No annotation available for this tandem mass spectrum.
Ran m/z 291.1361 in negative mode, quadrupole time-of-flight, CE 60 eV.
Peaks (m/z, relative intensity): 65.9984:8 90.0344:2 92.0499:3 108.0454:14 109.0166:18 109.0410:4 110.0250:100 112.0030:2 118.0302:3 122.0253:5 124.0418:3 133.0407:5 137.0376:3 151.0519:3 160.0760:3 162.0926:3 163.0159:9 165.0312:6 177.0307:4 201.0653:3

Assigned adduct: [M-H]-. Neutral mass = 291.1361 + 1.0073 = 292.1434 Da.
Mass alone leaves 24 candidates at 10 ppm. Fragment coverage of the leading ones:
C8H20N8O2S +1.3 ppm, 93%
C15H20N2O4 +3.7 ppm, 96%
C9H21N6O3P +7.2 ppm, 87%
C10H18F2N6O2 -8.7 ppm, 82%
C8H17FN8O3 +8.9 ppm, 85%
C15H20N2O4 accounts for the largest share of fragment intensity and is selected (+3.7 ppm, RDBE 7).
Annotated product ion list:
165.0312 C7H5N2O3-, loss of C8H14O
163.0159 C7H3N2O3-, loss of C8H16O
133.0407 C7H5N2O-, loss of C8H14O3
122.0253 C6H4NO2-, loss of C9H15NO2
110.0250 C5H4NO2-, loss of C10H15NO2
109.0410 C5H5N2O-, loss of C10H14O3
109.0166 C5H3NO2-, loss of C10H16NO2
108.0454 C6H6NO-, loss of C9H13NO3
65.9984 C3NO-, loss of C12H19NO3
Assigned: 6-{1-oxa-4-azaspiro[5.5]undecane-4-carbonyl}pyridine-2,4-diol / C15H20N2O4 / O=C(c1cc(O)cc(O)n1)N1CCOC2(CCCCC2)C1
